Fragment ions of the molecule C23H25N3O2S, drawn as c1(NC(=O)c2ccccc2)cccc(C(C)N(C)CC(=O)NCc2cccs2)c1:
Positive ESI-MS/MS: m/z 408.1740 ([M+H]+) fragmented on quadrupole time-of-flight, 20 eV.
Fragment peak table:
high (above 30% of base peak): m/z 185.075	224.108
mid (5-30%): m/z 97.011	187.072	408.174
low (below 5%): m/z 101.071
